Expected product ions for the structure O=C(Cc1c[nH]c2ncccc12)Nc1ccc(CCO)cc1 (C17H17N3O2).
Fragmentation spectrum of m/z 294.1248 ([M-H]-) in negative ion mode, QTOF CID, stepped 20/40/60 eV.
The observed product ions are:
mz: 106.066 | relInt: 17 | label: C7H8N-; mz: 118.067 | relInt: 12 | label: C8H8N-; mz: 129.047 | relInt: 28 | label: C8H5N2-; mz: 131.062 | relInt: 55 | label: C8H7N2-; mz: 136.078 | relInt: 38 | label: C8H10NO-; mz: 264.115 | relInt: 100 | label: C16H14N3O-; mz: 294.126 | relInt: 77 | label: C17H16N3O2-
